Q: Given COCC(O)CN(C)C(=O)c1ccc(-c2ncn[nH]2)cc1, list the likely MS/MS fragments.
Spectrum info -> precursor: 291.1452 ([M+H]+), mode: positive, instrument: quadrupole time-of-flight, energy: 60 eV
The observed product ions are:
89.0387 13 C7H5+
90.0341 69 C6H4N+
102.0341 19 C7H4N+
116.0496 8 C8H6N+
117.0450 93
144.0560 100 C8H6N3+
172.0507 8 C9H6N3O+
